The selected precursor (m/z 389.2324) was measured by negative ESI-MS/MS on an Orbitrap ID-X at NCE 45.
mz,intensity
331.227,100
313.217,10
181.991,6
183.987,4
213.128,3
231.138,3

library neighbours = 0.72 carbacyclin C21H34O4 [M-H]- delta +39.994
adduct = [M-H]-
formula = C23H34O5
precursor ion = C23H33O5-
class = Phenoxyacetic acid derivatives
groups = carboxylic acid; alcohol; benzene ring
smiles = C(C)CCCC(O)CCC1C(O)CC2Cc3c(cccc3OCC(=O)O)CC21
name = Treprostinil
